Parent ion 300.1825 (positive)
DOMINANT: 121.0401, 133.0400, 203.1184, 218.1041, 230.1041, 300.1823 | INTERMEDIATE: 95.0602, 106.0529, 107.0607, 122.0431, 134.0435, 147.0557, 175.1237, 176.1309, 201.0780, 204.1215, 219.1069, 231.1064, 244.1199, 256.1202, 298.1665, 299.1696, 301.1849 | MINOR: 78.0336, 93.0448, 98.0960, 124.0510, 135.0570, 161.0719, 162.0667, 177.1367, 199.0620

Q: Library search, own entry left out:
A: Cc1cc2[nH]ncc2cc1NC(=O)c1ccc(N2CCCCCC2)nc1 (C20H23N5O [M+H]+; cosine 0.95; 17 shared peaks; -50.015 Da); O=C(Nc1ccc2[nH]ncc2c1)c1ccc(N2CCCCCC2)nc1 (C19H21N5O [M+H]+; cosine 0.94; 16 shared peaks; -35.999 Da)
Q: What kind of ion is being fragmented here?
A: [M+H]+
Q: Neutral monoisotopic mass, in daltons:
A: 299.1746
Q: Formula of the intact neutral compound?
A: C16H21N5O
Q: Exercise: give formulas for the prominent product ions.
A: 230.1041 C11H12N5O+, 218.1041 C10H12N5O+, 203.1184 C12H15N2O+, 133.0400 C7H5N2O+, 121.0401 C6H5N2O+
Q: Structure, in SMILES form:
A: Cn1cc(NC(=O)c2ccc(N3CCCCCC3)nc2)cn1
Q: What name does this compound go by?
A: 6-(azepan-1-yl)-N-(1-methyl-1H-pyrazol-4-yl)pyridine-3-carboxamide
Q: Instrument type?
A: Bruker timsTOF Pro 2
Q: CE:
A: 40 eV
Q: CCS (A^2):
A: 179.9
